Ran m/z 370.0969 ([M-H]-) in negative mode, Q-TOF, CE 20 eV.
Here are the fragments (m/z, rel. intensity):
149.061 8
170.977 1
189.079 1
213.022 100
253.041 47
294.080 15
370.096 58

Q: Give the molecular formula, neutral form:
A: C16H21NO7S
Q: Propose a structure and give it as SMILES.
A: COCC1(C(=O)O)CCCN1S(=O)(=O)c1cccc2c1OCCCO2
